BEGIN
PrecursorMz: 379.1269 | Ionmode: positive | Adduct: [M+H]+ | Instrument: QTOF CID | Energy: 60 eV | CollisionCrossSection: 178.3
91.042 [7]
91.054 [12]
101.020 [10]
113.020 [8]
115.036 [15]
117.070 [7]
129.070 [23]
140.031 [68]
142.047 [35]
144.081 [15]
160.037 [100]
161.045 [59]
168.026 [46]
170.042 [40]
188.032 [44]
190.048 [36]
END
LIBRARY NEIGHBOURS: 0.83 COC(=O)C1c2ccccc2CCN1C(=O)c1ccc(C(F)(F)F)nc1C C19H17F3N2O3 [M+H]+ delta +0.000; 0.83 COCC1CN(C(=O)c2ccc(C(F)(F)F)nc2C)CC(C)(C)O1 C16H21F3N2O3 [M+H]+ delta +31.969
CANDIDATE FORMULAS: C19H17F3N2O3 (+1.3 ppm), C12H23FO12 (+6.0 ppm), C17H17ClF2N6 (+6.6 ppm), C19H23O6P (-9.5 ppm); 139 CHNOPSFCl formulas within 10 ppm
FORMULA: C19H17F3N2O3
DIAGNOSTIC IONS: 91.054 = benzyl/tropylium
RDBE: 11
SMILES: Cc1nc(C(F)(F)F)ccc1C(=O)N1C(C(=O)O)CCC1c1ccccc1
